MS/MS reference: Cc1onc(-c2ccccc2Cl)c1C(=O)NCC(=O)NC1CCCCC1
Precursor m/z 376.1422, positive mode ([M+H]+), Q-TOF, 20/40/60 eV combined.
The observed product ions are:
83.0858, 2 C6H11+; 100.1124, 19 C6H14N+; 111.0002, 3 C6H4Cl+; 123.0000, 4; 150.0112, 19 C8H5ClN+; 178.0063, 100 C9H5ClNO+; 220.0168, 34 C11H7ClNO2+; 249.0434, 14 C12H10ClN2O2+; 277.0383, 28 C13H10ClN2O3+; 376.1432, 3 C19H23ClN3O3+.
Ion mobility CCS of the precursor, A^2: 192.9
